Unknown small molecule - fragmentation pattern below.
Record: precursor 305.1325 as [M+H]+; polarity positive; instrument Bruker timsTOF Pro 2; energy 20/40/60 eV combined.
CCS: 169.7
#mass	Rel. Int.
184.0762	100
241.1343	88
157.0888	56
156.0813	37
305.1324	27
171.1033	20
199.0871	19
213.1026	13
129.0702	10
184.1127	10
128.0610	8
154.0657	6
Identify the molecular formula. C16H20N2O2S
Structural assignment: Cc1cc(C(=O)NCCCS(C)=O)c2nccc(C)c2c1
Proper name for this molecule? N-(3-methanesulfinylpropyl)-4,6-dimethylquinoline-8-carboxamide
